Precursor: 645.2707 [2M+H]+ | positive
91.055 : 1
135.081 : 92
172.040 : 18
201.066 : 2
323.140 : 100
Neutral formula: C19H18N2O3
Contained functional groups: amide, methoxy, benzene ring, pyridine
Proper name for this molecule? N-[(4-methoxy-3-methylphenyl)methyl]-1-oxo-1,2-dihydroisoquinoline-4-carboxamide
SMILES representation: COc1ccc(CNC(=O)c2c[nH]c(=O)c3ccccc23)cc1C
Instrument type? Bruker timsTOF Pro 2
CE: 20/40/60 eV combined
CCS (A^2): 238.4
